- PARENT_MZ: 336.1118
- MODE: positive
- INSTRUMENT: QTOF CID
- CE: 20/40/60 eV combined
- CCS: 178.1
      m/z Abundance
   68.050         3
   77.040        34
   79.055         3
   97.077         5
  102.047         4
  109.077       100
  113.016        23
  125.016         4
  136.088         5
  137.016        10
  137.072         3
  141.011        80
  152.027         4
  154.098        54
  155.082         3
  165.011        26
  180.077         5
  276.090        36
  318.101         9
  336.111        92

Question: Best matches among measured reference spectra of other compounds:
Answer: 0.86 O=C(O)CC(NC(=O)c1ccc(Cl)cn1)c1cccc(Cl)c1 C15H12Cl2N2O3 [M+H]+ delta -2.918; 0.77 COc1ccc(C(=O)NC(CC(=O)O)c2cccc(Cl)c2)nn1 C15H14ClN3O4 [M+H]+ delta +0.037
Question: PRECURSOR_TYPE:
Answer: [M+H]+
Question: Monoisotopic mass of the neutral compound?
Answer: 335.1037
Question: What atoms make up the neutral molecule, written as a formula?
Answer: C16H18ClN3O3
Question: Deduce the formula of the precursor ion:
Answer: C16H19ClN3O3+
Question: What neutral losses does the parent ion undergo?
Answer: C2H4O2 (acetic acid) to 276.090
Question: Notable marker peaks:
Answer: 125.016 = chlorobenzyl, 77.040 = phenyl
Question: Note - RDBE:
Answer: 9
Question: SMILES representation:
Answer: Cc1cc(C)n(CC(=O)NC(CC(=O)O)c2ccccc2Cl)n1
Question: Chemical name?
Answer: 3-(2-chlorophenyl)-3-[2-(3,5-dimethyl-1H-pyrazol-1-yl)acetamido]propanoic acid
